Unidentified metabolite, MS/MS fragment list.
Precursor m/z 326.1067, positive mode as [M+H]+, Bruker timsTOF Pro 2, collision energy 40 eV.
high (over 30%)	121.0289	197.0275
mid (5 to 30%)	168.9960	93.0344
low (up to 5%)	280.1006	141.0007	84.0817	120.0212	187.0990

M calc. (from [M+H]+): 326.1067 - 1.0073 = 325.0994 Da
Note: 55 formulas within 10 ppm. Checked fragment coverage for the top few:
C10H14F3N5O4 -1.1 ppm, 100%
C13H13F2N5O3 +2.4 ppm, 100%
C15H19NO5S +3.2 ppm, 100%
Equally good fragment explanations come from C15H19NO5S and C10H14F3N5O4. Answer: C15H19NO5S, with +3.2 ppm error and RDBE 7.
Fragment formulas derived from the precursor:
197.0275 C9H9O3S+, loss of C6H11NO2
168.9960 C7H5O3S+, loss of C8H15NO2
121.0289 C7H5O2+, loss of C8H15NO3S
93.0344 C6H5O+, loss of C9H15NO4S
Assigned: 1-[4-(ethanesulfonyl)benzoyl]piperidine-3-carboxylic acid / C15H19NO5S / CCS(=O)(=O)c1ccc(C(=O)N2CCCC(C(=O)O)C2)cc1
